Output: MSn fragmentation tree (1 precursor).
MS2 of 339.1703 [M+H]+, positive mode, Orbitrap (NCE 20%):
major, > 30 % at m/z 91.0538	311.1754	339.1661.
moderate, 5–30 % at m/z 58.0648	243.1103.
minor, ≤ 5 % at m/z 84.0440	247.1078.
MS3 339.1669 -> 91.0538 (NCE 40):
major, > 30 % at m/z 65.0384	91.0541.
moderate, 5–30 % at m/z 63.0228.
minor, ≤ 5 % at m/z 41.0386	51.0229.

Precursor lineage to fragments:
C20H23N2O3+ -(C13H16N2O3)-> C7H7+
1. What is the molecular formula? C20H22N2O3
2. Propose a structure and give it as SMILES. CCOc1ccc(N2C(=O)CC(N(C)Cc3ccccc3)C2=O)cc1
